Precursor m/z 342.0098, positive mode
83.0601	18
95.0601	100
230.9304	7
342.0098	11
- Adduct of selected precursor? [M+H]+
- Composition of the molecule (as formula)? C12H12IN3O
- Peak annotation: 230.9304 C7H4IO+, 95.0601 C5H7N2+, 83.0601 C4H7N2+
- What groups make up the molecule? amide, benzene ring, pyrazole
- Top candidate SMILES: Cn1cc(CNC(=O)c2cccc(I)c2)cn1
- Instrument: Orbitrap ID-X
- Which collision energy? NCE 30%
